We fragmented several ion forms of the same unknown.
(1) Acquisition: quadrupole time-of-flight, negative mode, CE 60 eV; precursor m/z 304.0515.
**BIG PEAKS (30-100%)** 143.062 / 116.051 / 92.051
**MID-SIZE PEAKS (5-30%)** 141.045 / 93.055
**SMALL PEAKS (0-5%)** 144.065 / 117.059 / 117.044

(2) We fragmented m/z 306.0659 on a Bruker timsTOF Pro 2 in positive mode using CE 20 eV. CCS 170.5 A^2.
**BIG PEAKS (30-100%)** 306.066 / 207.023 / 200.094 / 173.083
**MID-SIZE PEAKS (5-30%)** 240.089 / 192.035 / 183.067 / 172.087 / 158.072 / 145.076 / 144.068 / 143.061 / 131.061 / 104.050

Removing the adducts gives 305.0588 from 304.0515 as [M-H]-, 305.0586 from 306.0659 as [M+H]+.
{"formula": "C12H11N5O3S", "fragments": "from the [M-H]- precursor, 143.062 C9H7N2-", "smiles": "Cc1nc(NS(=O)(=O)c2cnn(-c3ccccc3)c2)no1"}
